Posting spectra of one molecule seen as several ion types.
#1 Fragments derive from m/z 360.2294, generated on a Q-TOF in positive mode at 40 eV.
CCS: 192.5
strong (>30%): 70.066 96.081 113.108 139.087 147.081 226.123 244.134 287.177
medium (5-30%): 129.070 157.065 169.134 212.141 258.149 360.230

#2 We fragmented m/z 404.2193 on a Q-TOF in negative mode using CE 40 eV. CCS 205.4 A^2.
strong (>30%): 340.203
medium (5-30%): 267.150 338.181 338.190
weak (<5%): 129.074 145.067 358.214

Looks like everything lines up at 359.2221 from 360.2294 as [M+H]+, 359.2211 from 404.2193 as [M+HCOO]- neutral.
1. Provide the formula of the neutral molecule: C20H29N3O3
2. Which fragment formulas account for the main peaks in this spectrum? from the [M+H]+ precursor, 287.177 C17H23N2O2+, 244.134 C15H18NO2+, 226.123 C15H16NO+, 139.087 C7H11N2O+, 113.108 C6H13N2+
3. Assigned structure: C1(O)(C(=O)NC2CCN(CC(=O)N(C)C)CC2)CCc2ccccc2C1
